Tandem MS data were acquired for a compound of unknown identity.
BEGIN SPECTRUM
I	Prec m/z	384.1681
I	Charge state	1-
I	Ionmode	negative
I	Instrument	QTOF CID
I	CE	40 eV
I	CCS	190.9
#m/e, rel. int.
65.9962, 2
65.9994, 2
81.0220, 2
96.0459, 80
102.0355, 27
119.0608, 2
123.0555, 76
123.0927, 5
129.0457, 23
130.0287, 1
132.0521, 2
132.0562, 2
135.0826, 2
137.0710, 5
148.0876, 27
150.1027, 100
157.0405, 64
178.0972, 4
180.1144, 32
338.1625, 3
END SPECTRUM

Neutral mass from [M+HCOO]-: 384.1681 - 44.9982 = 339.1699 Da.
The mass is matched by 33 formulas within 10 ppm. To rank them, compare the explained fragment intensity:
C18H21N5O2 +1.1 ppm, 100%
C13H22ClN9 +3.6 ppm, 100%
C16H20F3N5 +8.3 ppm, 100%
C13H19F2N9 -9.6 ppm, 100%
Product-ion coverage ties C18H21N5O2 with C13H22ClN9; formula assigned as C18H21N5O2 (+1.1 ppm, RDBE 11).
The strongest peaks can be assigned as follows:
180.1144 C9H14N3O-, loss of C10H8N2O3
157.0405 C9H5N2O-, loss of C10H17N3O3
150.1027 C8H12N3-, loss of C11H10N2O4
148.0876 C8H10N3-, loss of C11H12N2O4
123.0555 C6H7N2O-, loss of C13H15N3O3
102.0355 C7H4N-, loss of C12H18N4O4
96.0459 C5H6NO-, loss of C14H16N4O3
Structural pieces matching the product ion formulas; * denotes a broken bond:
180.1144 *N1CCOC(C)(c2cnn(C)c2)C1
157.0405 *C(=O)NCc1cccc(C#N)c1
123.0555 *OC(*)(C)c1cnn(C)c1
102.0355 *c1cccc(C#N)c1
Conclusion: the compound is Cn1cc(C2(C)CN(C(=O)NCc3cccc(C#N)c3)CCO2)cn1, formula C18H21N5O2.
